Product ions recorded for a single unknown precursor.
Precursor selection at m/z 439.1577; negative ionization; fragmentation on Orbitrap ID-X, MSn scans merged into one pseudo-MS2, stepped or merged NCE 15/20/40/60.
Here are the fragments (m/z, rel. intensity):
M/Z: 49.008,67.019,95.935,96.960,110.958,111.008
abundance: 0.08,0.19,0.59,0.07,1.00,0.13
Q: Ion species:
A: [M+Cl]-
Q: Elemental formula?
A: C20H28N4O3S
Q: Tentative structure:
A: Cn1cc(S(=O)(=O)N2CCCN(C(=O)c3ccc(C(C)(C)C)cc3)CC2)cn1
